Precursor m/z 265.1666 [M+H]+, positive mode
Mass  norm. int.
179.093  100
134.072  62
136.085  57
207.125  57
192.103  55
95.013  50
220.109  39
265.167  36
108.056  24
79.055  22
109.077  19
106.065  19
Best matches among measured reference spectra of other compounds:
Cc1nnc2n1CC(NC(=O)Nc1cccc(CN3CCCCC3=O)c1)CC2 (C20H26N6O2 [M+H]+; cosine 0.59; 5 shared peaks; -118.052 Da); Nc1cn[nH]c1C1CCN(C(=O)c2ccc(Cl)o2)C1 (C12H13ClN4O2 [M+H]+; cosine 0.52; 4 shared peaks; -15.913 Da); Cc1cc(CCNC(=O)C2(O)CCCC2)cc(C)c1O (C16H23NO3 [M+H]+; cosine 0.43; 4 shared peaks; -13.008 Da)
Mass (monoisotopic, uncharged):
264.1586
Formula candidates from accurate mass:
C10H21FN4O3 (-1.7 ppm), C13H20N4O2 (+2.6 ppm), C11H25N2O3P (-3.6 ppm), C12H25ClN2O2 (-4.3 ppm), C13H28OS2 (+4.4 ppm); 7 CHNOPSFCl formulas within 10 ppm
Molecular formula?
C13H20N4O2
Label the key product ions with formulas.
220.109 C11H14N3O2+; 207.125 C10H15N4O+; 179.093 C8H11N4O+; 134.072 C7H8N3+; 108.056 C5H6N3+; 79.055 C6H7+
Which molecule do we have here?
N-ethyl-6-(2-methyl-1,4-oxazepan-4-yl)pyridazine-3-carboxamide
Write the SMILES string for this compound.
CCNC(=O)c1ccc(N2CCCOC(C)C2)nn1
Instrument:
Bruker timsTOF Pro 2
Which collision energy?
40 eV
Collision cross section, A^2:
165.0
